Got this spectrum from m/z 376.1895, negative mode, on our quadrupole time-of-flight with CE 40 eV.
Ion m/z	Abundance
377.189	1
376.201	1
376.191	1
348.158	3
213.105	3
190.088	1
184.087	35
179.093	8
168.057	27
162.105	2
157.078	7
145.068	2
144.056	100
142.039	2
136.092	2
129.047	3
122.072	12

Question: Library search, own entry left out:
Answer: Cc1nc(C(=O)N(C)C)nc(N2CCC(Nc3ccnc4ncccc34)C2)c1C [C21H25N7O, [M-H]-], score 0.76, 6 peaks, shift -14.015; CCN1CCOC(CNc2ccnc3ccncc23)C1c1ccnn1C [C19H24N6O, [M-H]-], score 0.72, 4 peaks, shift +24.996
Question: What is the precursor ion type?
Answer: [M-H]-
Question: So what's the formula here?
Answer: C20H23N7O
Question: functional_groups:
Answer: amide; pyridine; pyrrolidine; pyrimidine
Question: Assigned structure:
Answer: CNC(=O)c1nc(C)c(C)c(N2CCC(Nc3ccnc4cnccc34)C2)n1
Question: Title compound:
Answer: N,4,5-trimethyl-6-[(3R)-3-[(1,7-naphthyridin-4-yl)amino]pyrrolidin-1-yl]pyrimidine-2-carboxamide
